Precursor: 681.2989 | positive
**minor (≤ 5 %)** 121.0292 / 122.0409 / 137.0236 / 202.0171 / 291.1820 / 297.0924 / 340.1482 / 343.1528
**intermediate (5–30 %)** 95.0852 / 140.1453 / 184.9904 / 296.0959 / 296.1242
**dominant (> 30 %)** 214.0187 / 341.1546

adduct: [2M+H]+
neutral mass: 340.1457
formula: C16H24N2O4S
smiles: CN(C)CC1CCC(NS(=O)(=O)c2ccc3c(c2)OCO3)CC1
instrument: Bruker timsTOF Pro 2
collision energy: 60 eV
ccs: 261.7
